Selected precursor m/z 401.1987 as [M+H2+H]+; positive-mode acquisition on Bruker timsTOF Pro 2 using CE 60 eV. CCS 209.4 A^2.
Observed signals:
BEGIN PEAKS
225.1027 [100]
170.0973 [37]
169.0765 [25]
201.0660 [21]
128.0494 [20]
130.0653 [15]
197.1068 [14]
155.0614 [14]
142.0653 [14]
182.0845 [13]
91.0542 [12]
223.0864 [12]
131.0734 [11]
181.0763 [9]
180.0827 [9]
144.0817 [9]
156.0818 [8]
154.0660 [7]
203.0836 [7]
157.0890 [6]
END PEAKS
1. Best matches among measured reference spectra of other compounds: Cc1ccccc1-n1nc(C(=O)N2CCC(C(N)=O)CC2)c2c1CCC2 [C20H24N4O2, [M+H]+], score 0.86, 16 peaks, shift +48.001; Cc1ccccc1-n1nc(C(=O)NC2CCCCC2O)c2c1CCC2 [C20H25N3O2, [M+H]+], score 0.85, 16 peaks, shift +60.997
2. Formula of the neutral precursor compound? C24H22N4O2
3. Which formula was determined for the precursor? C24H25N4O2+
4. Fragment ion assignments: 225.1027 C14H13N2O+; 201.0660 C11H9N2O2+; 169.0765 C11H9N2+; 130.0653 C9H8N+; 128.0494 C9H6N+
5. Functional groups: amide, benzene ring, pyridine, pyrazole
6. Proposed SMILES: Cc1ccccc1-n1nc(C(=O)Nc2cccc3c(=O)n(C)ccc23)c2c1CCC2
